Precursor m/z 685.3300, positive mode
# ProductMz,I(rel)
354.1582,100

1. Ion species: [2M+Na]+
2. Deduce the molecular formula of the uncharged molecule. C18H22FN3O2
3. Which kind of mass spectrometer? Bruker timsTOF Pro 2
4. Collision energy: 20 eV
5. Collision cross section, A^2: 252.3
